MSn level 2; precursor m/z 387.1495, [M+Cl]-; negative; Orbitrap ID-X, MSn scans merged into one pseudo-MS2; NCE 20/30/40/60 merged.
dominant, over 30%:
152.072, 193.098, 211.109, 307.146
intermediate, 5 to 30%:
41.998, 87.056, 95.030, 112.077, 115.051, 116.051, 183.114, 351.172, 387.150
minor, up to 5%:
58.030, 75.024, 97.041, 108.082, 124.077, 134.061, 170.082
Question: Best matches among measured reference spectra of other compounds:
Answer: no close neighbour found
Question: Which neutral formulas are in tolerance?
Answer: C18H25FN2O4 (+0.7 ppm), C11H22F6N6 (-2.6 ppm), C21H24N2O3 (+4.0 ppm); 23 CHNOPSFCl formulas within 5 ppm
Question: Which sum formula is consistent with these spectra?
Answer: C18H25FN2O4
Question: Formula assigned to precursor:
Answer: C18H25ClFN2O4-
Question: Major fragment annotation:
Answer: 307.146 C16H20FN2O3-; 211.109 C10H15N2O3-; 193.098 C10H13N2O2-; 152.072 C8H10NO2-; 112.077 C6H10NO-
Question: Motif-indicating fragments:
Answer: 41.998 = cyanate
Question: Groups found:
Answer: amide; alcohol; benzene ring; aryl fluoride
Question: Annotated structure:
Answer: CC(O)C(NC(=O)C1CCCC1)C(=O)NCC(O)c1ccccc1F
